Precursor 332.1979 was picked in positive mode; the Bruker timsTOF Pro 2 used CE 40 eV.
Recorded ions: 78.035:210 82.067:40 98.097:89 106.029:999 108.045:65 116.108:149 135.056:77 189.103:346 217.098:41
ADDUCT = [M+H]+
NEUTRAL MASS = 331.1896
PRECURSOR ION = C18H26N3O3+
FRAGMENTS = 217.098 C12H13N2O2+; 189.103 C11H13N2O+; 135.056 C7H7N2O+; 116.108 C6H14NO+; 108.045 C6H6NO+; 106.029 C6H4NO+; 98.097 C6H12N+; 78.035 C5H4N+
FORMULA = C18H25N3O3
RDBE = 8
GROUPS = amide; pyridine; piperidine; morpholine
SMILES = CC1CN(C(=O)C2CCN(C(=O)c3cccnc3)CC2)CC(C)O1
NAME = 2,6-dimethyl-4-[1-(pyridine-3-carbonyl)piperidine-4-carbonyl]morpholine
